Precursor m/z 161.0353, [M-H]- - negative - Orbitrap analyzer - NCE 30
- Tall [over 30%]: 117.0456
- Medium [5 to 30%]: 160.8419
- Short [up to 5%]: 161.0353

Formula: C8H6N2O2
Fragments: 117.0456 C7H5N2-
